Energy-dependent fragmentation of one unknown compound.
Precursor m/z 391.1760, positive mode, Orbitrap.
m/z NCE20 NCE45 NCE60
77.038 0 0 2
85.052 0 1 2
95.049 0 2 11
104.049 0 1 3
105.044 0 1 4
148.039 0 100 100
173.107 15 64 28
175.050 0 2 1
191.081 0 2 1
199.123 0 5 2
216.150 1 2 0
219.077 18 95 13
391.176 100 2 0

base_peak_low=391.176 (C22H23N4O3+); base_peak_high=148.039 (C8H6NO2+)
Adduct	[M+H]+
Fragments	219.077 C11H11N2O3+, 173.107 C11H13N2+, 148.039 C8H6NO2+
Formula	C22H22N4O3
Smiles	Cc1nn(CCNC(=O)Cn2c(=O)oc3ccccc32)c(C)c1-c1ccccc1
